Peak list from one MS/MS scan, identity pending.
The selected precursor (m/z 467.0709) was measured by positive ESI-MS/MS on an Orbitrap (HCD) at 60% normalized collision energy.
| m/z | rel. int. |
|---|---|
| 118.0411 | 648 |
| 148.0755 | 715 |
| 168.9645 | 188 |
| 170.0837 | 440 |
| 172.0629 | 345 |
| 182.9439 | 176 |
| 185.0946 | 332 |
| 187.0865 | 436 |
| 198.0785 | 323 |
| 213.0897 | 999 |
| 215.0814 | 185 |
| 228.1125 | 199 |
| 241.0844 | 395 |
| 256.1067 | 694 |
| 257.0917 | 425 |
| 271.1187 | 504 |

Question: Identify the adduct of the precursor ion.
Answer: [M+H]+
Question: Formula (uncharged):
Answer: C22H19BrN4O3
Question: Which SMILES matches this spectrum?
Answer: COc1cccc(-n2nc3c(=O)n(CC(=O)c4ccc(Br)cc4)nc(C)c3c2C)c1
